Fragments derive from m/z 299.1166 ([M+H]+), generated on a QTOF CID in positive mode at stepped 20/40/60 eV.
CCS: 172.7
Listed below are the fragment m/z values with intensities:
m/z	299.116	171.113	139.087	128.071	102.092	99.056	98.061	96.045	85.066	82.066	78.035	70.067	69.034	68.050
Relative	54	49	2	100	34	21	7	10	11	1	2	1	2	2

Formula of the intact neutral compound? C14H19ClN2O3. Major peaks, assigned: 171.113 C8H15N2O2+; 128.071 C6H10NO2+; 102.092 C5H12NO+; 99.056 C4H7N2O+; 98.061 C5H8NO+; 96.045 C5H6NO+; 85.066 C5H9O+. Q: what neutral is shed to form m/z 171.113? C6H5ClO. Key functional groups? methoxy, urea, benzene ring, aryl chloride. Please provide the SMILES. COCC1CN(C(=O)NCCOc2cccc(Cl)c2)C1.
